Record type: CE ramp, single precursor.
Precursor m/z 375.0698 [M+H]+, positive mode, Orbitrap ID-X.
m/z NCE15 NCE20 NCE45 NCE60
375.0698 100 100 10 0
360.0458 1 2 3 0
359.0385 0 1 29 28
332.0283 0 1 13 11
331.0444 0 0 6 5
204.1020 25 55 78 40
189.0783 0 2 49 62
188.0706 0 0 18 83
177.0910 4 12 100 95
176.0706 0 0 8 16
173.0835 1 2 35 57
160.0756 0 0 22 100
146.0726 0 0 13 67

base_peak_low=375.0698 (C18H20BrN2O2+); base_peak_high=160.0756 (C10H10NO+)
- What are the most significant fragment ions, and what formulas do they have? 359.0385 C17H16BrN2O2+, 332.0283 C16H15BrNO2+, 204.1020 C12H14NO2+, 189.0783 C11H11NO2+, 188.0706 C11H10NO2+, 177.0910 C11H13O2+, 176.0706 C10H10NO2+, 173.0835 C11H11NO+
- Suggest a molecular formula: C18H19BrN2O2
- Connectivity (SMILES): COc1cc2c(cc1OC)C(c1ccc(Br)cc1)=NNC(C)C2
